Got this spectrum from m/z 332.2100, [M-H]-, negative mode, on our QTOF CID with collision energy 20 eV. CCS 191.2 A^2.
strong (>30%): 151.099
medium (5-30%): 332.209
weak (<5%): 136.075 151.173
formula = C17H27N5O2
smiles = C1CCC(C(NC(=O)Nc2cc(C)nnc2N(C)C)C2CC2)OC1
